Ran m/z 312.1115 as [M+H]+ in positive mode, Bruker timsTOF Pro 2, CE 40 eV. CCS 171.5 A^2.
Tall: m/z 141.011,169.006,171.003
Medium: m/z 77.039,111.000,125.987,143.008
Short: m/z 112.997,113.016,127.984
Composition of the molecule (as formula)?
C14H18ClN3O3
functional_groups:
amide; methoxy; urea; benzene ring; piperidine; aryl chloride
Write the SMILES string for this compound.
COc1cc(C(=O)N2CCC(NC(N)=O)CC2)ccc1Cl
